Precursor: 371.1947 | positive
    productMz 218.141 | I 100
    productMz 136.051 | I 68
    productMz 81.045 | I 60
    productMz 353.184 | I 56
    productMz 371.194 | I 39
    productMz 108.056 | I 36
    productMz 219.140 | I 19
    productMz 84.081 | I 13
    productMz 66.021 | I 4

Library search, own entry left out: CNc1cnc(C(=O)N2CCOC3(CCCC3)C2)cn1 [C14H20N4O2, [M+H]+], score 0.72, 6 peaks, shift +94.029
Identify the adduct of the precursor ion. [M+H]+
Molecular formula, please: C17H22N8O2
Precursor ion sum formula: C17H23N8O2+
Write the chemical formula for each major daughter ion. 218.141 C11H16N5+, 136.051 C6H6N3O+, 81.045 C4H5N2+
Q: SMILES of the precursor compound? CNc1cnc(C(=O)NC2CCCC2NC(=O)c2cnc(NC)cn2)cn1
Can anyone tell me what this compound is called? 5-(methylamino)-N-{2-[5-(methylamino)pyrazine-2-amido]cyclopentyl}pyrazine-2-carboxamide
MS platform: Bruker timsTOF Pro 2
Energy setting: stepped 20/40/60 eV
CCS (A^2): 193.7
